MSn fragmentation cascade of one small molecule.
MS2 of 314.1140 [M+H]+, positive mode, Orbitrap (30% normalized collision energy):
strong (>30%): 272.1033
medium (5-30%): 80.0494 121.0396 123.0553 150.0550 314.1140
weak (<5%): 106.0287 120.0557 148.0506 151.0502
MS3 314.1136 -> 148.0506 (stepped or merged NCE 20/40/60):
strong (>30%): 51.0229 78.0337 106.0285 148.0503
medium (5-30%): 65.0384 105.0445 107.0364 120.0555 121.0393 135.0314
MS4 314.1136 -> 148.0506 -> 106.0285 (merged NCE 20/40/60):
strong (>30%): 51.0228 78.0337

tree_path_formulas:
C16H16N3O4+ -(C9H10O3)-> C7H6N3O+ -(CH2N2)-> C6H4NO+
FORMULA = C16H15N3O4
SMILES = COc1cc(C=NNC(=O)c2ccncc2)ccc1OC(C)=O
